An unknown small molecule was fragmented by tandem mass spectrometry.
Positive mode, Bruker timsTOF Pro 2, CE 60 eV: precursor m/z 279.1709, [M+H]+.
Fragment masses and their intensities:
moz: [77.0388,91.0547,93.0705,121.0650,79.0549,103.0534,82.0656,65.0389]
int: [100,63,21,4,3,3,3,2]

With [M+H]+ as the ion type, we get M = 279.1709 - 1.0073 = 278.1636.
Mass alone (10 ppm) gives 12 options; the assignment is C15H22N2O3, error +2.1 ppm, RDBE 6.
Interpretation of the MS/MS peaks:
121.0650 C8H9O+, loss of C7H14N2O2
93.0705 C7H9+, loss of C8H14N2O3
91.0547 C7H7+, loss of C8H16N2O3; benzyl/tropylium
79.0549 C6H7+, loss of C9H16N2O3
77.0388 C6H5+, loss of C9H18N2O3; phenyl
Matched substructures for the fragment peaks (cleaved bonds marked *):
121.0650 *Cc1ccc(CO)cc1
79.0549 *c1ccc(*)cc1
77.0388 *c1ccc(*)cc1
The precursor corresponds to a C15H22N2O3 species with structure COCC1(C(N)=O)CCCN1Cc1ccc(CO)cc1.
